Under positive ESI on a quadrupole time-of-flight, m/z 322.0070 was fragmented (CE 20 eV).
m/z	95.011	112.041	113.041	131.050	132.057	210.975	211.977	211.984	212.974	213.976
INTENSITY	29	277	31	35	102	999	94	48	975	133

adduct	[M+H]+
neutral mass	321.0001
formula	C14H12BrNO3
fragments	211.984 C9H9BrO+; 210.975 C9H8BrO+; 132.057 C9H8O+; 131.050 C9H7O+; 112.041 C5H6NO2+
smiles	O=C(NC1CCOc2c(Br)cccc21)c1ccoc1
